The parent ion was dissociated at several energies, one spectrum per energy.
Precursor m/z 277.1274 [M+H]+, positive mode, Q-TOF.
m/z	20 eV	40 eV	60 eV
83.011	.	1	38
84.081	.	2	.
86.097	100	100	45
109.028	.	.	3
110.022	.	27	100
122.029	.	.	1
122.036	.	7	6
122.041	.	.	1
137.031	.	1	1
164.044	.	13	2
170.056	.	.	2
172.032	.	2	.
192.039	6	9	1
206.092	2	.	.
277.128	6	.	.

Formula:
C11H15F3N4O
Report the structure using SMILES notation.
CCN(C(=O)Nc1cnn(CC(F)(F)F)c1)C1CC1
